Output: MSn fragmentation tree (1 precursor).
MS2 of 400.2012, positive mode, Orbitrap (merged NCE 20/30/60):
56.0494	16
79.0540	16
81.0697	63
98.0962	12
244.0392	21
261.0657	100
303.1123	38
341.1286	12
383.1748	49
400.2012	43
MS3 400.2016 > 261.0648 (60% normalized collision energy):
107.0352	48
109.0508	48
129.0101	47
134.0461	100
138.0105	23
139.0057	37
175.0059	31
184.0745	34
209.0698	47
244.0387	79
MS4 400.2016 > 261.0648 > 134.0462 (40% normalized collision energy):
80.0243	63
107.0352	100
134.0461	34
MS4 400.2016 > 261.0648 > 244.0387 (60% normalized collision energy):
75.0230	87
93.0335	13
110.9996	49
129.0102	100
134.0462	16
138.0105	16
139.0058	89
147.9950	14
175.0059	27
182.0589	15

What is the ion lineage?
C20H27ClN7+ -(C9H17N)-> C11H10ClN6+ -(H3N)-> C11H7ClN5+
ADDUCT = [M+H]+
FORMULA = C20H26ClN7
SMILES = CC(C)n1cnc2c(Nc3cccc(Cl)c3)nc(NC3CCCCC3N)nc21
